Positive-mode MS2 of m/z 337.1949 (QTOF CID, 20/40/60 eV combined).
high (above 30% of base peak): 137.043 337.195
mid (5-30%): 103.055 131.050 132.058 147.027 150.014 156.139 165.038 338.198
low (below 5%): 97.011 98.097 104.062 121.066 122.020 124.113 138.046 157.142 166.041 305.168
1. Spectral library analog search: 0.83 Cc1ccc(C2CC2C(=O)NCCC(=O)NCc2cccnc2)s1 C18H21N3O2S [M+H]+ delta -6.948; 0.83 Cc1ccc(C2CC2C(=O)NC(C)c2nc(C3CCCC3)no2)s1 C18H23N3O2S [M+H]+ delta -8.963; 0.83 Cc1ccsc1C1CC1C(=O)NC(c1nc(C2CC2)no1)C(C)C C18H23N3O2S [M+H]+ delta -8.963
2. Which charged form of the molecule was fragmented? [M+H]+
3. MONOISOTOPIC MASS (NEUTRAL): 336.1871
4. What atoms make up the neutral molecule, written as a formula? C18H28N2O2S
5. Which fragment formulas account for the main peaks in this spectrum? 165.038 C9H9OS+; 156.139 C9H18NO+; 137.043 C8H9S+
6. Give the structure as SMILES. COCCN1CCC(CNC(=O)C2CC2c2ccc(C)s2)CC1
7. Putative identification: N-{[1-(2-methoxyethyl)piperidin-4-yl]methyl}-2-(5-methylthiophen-2-yl)cyclopropane-1-carboxamide
